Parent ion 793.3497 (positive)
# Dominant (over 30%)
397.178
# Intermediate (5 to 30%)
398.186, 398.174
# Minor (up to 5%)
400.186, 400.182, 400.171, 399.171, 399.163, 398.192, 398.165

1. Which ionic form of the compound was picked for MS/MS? [2M+H]+
2. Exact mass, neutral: 396.1719
3. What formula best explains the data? C19H28N2O5S
4. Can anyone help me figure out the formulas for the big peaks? 397.178 C19H29N2O5S+
5. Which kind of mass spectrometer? Bruker timsTOF Pro 2
6. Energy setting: 20 eV
